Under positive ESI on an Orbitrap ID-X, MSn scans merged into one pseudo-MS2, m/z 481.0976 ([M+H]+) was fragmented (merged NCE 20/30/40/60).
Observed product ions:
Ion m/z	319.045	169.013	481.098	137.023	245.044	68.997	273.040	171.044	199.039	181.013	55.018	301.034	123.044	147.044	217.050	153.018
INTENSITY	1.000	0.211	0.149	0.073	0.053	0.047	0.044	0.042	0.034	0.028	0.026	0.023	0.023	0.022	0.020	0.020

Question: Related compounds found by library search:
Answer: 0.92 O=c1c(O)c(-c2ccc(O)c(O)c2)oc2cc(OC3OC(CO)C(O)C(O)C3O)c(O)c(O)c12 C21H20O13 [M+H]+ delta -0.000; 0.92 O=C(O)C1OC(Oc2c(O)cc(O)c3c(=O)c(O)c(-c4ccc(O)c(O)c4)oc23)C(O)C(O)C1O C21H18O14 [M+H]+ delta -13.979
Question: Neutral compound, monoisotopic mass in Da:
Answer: 480.0904
Question: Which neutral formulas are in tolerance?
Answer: C21H20O13 (-0.1 ppm), C15H25Cl2F2N4O5P (-0.9 ppm), C20H15F3N4O7 (+2.2 ppm), C20H17N8O3PS (+4.4 ppm); 247 CHNOPSFCl formulas within 5 ppm
Question: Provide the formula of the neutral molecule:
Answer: C21H20O13
Question: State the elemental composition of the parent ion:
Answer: C21H21O13+
Question: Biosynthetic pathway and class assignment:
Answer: Shikimates and Phenylpropanoids / Flavonoids
Question: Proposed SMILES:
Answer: Oc1cc(-c2oc3c(OC4OC(CO)C(O)C(O)C4O)c(O)cc(O)c3c(=O)c2O)ccc1O
Question: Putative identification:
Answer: Gossypin
